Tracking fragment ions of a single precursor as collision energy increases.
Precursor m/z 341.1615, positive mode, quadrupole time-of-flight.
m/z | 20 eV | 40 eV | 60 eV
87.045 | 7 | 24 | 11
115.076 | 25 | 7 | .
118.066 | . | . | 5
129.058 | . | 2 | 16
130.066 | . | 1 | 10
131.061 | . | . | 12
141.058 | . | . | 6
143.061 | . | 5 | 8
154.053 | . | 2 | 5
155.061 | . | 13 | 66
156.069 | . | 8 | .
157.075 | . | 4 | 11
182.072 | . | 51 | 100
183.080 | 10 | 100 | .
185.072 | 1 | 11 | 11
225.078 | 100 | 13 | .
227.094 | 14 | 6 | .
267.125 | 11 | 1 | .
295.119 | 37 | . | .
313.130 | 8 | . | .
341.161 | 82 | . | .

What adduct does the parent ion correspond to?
[M+H]+
Formula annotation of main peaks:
295.119 C16H15N4O2+, 267.125 C15H15N4O+, 227.094 C12H11N4O+, 225.078 C12H9N4O+, 157.075 C10H9N2+, 155.061 C10H7N2+, 131.061 C8H7N2+, 115.076 C6H11O2+
Determine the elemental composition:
C18H20N4O3
Which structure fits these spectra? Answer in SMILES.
CCOC1(c2nnc(-c3cnn(-c4ccccc4C)c3)o2)CCOC1
